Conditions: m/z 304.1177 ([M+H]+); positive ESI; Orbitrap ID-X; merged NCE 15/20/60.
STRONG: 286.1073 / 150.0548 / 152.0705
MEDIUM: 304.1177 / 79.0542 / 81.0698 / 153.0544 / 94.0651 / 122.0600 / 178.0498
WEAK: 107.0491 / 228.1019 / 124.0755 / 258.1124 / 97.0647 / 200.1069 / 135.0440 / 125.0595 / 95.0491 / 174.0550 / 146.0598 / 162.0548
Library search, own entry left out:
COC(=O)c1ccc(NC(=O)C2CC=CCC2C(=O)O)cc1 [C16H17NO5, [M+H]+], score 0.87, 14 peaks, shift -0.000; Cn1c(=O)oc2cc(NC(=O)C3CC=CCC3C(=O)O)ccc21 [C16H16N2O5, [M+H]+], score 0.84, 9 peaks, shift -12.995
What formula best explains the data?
C16H17NO5
Present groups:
carboxylic acid, amide, benzene ring
Structure, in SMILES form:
Cc1cc2c(cc1NC(=O)C1CC=CCC1C(=O)O)OCO2
